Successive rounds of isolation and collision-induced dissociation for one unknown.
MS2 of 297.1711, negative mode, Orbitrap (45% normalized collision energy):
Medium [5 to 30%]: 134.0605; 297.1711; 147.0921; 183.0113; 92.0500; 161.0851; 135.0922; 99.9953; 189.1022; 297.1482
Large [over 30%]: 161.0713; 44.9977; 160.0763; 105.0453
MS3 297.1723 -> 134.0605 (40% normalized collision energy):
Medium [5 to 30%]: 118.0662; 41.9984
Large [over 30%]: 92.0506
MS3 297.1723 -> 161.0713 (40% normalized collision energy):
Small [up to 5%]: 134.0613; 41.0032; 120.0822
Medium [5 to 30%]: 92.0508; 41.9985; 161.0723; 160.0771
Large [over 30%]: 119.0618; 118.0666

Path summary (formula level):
C17H21N4O- -(C9H13N3)-> C8H8NO-
C17H21N4O- -(C8H12N2)-> C9H9N2O-
- Ionization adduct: [M-H]-
- Formula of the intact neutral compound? C17H22N4O
- SMILES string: CC(=O)Nc1cccc(C(C)NCc2cnc3n2CCC3)c1
